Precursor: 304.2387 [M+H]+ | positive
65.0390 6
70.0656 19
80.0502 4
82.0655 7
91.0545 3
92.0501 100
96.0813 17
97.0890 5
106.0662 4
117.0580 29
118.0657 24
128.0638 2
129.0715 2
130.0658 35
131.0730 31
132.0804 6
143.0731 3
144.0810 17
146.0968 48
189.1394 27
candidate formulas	C18H29N3O (+1.2 ppm), C15H30FN3O2 (-2.6 ppm), C17H34ClNO (-4.8 ppm), C11H26FN9 (+6.3 ppm); 6 CHNOPSFCl formulas within 10 ppm
formula	C18H29N3O
precursor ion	C18H30N3O+
fragments	146.0968 C10H12N+; 130.0658 C9H8N+; 92.0501 C6H6N+
groups	amide; tertiary amine; pyridine; piperidine
smiles	CC(C)C(C)NC(=O)CN1CCC(Cc2cccnc2)CC1
instrument	Bruker timsTOF Pro 2
collision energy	60 eV
ccs	186.5
